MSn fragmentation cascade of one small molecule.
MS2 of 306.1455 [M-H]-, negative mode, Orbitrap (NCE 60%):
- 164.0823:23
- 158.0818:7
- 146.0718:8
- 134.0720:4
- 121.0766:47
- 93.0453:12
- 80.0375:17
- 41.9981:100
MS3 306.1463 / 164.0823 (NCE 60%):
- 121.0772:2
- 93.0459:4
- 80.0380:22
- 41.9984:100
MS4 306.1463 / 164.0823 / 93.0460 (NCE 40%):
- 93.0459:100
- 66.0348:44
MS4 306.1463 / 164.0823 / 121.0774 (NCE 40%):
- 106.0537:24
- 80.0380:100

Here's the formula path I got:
C15H20N3O4-, minus C7H10O3 gives C8H10N3O-, minus C3H5NO gives C5H5N2-
C15H20N3O4-, minus C7H10O3 gives C8H10N3O-, minus CHNO gives C7H9N2-
Q: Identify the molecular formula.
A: C15H21N3O4
Q: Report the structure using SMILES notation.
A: C1C(C(=O)NC2(CC(=O)O)CCCOC2)CCc2cncn21
